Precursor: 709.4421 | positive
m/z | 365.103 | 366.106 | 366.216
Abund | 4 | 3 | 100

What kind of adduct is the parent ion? [2M+Na]+
Top-ranked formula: C20H29N3O2
Instrument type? Bruker timsTOF Pro 2
Which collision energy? stepped 20/40/60 eV
Collision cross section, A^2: 260.5
